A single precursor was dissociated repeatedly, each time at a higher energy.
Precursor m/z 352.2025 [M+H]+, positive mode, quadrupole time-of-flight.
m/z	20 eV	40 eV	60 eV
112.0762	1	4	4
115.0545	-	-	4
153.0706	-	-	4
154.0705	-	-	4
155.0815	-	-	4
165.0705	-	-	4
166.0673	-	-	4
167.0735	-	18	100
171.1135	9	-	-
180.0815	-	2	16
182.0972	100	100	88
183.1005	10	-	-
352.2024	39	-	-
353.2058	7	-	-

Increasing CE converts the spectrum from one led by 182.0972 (C13H12N+) to one led by 167.0735 (C12H9N+).
fragments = 182.0972 C13H12N+, 180.0815 C13H10N+, 167.0735 C12H9N+
formula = C21H25N3O2
smiles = CC(=O)N1CCC(C(=O)NC(C)c2ccc(-c3cccnc3)cc2)CC1
name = 1-acetyl-N-{1-[4-(pyridin-3-yl)phenyl]ethyl}piperidine-4-carboxamide
